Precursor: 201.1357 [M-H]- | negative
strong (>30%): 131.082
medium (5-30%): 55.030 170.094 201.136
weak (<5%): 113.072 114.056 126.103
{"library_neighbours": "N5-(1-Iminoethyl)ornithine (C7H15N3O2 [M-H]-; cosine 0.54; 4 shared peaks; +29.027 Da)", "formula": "C8H18N4O2", "class": "Carboxylic acids and derivatives / Amino acids, peptides, and analogues", "name": "Symmetric dimethylarginine", "smiles": "CN=C(NC)NCCCC(N)C(=O)O", "instrument": "Orbitrap ID-X", "collision_energy": "NCE 20"}
